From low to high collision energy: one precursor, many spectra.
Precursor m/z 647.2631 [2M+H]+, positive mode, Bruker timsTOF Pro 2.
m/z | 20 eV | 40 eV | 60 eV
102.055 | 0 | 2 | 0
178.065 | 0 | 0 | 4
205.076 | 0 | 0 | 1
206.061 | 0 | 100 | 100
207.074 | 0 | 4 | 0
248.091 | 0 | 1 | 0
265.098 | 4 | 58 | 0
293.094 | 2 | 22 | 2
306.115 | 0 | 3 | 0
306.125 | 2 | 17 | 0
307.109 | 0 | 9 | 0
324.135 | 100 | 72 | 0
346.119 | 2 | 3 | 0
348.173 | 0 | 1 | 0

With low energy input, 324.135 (C18H18N3O3+) is the prominent product ion; with high energy input, 206.061 (C14H8NO+) is.
Formula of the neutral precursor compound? C18H17N3O3
Elucidated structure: CNC(=O)C(O)CNC(=O)c1ccccc1-c1ccccc1C#N
